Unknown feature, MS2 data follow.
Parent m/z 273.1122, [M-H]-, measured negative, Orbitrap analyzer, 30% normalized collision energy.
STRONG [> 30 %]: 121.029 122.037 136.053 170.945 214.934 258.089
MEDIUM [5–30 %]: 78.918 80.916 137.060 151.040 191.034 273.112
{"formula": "C16H18O4", "smiles": "COc1cc(O)cc(CCc2ccc(OC)c(O)c2)c1", "name": "Gigantol"}
